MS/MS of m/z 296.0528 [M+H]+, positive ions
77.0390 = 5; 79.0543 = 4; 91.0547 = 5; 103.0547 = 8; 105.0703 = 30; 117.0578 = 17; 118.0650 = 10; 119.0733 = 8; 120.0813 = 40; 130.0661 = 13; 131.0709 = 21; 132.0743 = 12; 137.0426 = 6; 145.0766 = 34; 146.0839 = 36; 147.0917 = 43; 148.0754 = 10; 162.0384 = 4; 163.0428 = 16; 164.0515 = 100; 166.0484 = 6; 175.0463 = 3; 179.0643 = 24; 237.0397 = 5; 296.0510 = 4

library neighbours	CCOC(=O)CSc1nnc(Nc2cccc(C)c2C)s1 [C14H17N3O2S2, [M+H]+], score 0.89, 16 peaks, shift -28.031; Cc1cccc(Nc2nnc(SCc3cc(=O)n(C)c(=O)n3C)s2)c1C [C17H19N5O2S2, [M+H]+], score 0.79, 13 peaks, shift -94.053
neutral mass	295.0449
formula	C12H13N3O2S2
fragments	120.0813 C8H10N+; 119.0733 C8H9N+; 118.0650 C8H8N+; 105.0703 C8H9+; 103.0547 C8H7+; 91.0547 C7H7+; 77.0390 C6H5+
name	2-({5-[(2,6-dimethylphenyl)amino]-1,3,4-thiadiazol-2-yl}sulfanyl)acetic acid
smiles	Cc1cccc(C)c1Nc1nnc(SCC(=O)O)s1
instrument	Bruker timsTOF Pro 2
collision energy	40 eV
ccs	165.0
